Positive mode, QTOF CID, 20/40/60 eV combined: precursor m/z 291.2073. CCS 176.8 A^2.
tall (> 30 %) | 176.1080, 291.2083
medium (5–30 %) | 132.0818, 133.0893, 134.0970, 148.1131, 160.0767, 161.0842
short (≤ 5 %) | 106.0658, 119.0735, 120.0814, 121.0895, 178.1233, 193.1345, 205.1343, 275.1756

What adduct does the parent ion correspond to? [M+H]+
Best-fit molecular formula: C17H26N2O2
Compound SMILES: CCc1nc(C(C)C)ccc1C(=O)NCCC1(CO)CC1
